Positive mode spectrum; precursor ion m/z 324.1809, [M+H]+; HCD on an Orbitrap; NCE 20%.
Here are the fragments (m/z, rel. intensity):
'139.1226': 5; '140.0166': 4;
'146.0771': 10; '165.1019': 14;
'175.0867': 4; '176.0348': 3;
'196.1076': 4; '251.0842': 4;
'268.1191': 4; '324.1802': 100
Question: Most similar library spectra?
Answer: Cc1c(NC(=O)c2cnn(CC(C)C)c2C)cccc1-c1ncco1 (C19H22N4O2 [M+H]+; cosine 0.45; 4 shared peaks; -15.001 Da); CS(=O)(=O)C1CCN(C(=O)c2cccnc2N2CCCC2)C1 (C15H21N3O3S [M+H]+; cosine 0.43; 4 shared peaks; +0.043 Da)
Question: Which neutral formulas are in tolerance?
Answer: C17H25NO5 (+1.1 ppm), C18H29NS2 (-1.6 ppm), C18H21N5O (-3.1 ppm), C11H26N5O4P (+4.3 ppm); 11 CHNOPSFCl formulas within 5 ppm
Question: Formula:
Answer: C18H21N5O
Question: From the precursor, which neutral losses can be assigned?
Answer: C4H8 (butene) to 268.1191
Question: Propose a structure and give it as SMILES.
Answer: Cn1cc(C(=O)Nc2cccc(-c3cn[nH]c3)c2)c(C(C)(C)C)n1
